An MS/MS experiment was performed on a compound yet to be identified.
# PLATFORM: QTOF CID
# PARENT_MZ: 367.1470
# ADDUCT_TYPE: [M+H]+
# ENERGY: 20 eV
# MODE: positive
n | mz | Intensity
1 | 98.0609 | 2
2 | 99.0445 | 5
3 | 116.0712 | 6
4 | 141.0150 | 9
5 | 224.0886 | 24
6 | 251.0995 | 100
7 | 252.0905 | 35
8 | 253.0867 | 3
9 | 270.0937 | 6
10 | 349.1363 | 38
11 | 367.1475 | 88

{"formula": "C18H20F2N2O4", "smiles": "O=C(NCC1(C(=O)O)CC1)C1CCN(C(=O)c2ccc(F)cc2F)CC1"}
